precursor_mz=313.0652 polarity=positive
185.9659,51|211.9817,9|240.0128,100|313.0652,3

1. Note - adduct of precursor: [M+H]+
2. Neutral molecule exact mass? 312.0586
3. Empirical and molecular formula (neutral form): C12H17BrN4O
4. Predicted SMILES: CC(=O)N(C)C1CCN(c2ncc(Br)cn2)CC1
5. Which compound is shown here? N-[1-(5-bromopyrimidin-2-yl)piperidin-4-yl]-N-methylacetamide
6. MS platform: Orbitrap ID-X
7. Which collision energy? NCE 30
